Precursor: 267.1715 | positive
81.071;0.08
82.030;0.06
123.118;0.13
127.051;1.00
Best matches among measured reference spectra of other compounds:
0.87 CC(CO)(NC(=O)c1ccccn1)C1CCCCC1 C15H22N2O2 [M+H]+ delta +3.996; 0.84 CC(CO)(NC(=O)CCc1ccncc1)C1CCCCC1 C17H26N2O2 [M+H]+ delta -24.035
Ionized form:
[M+H]+
Determine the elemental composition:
C14H22N2O3
Fragment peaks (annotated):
127.051 C5H7N2O2+; 123.118 C9H15+; 82.030 C4H4NO+; 81.071 C6H9+
Double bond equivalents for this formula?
5
Substructure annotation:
amide; alcohol
What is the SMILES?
C1CCCC(C(C)(CO)NC(=O)c2cc(C)no2)C1
MS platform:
Bruker timsTOF Pro 2
Energy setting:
20 eV
